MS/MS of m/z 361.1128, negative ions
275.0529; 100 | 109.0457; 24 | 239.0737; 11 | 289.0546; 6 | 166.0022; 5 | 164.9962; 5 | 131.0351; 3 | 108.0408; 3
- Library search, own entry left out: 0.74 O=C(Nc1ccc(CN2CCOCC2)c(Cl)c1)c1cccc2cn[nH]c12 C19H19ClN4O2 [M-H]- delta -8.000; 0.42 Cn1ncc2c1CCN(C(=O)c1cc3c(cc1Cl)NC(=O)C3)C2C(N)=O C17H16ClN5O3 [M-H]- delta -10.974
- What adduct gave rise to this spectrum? [M-H]-
- Neutral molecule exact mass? 362.1197
- Formula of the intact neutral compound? C19H20ClFN2O2
- Compound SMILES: Cc1cc(C(=O)Nc2ccc(CN3CCOCC3)c(Cl)c2)ccc1F
- Instrument: Bruker timsTOF Pro 2
- Collision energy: 60 eV
- CCS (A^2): 194.2
